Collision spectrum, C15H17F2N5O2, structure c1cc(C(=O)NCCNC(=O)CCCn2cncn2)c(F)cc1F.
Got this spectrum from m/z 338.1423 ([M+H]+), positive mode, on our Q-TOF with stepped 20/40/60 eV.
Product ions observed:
mass/charge	I(rel)	Annotation
86.060	22	C4H8NO+
113.020	9	C6H3F2+
141.015	100	C7H3F2O+
184.058	92	C9H8F2NO+
269.110	84	C13H15F2N2O2+
Ion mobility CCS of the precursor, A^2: 172.3
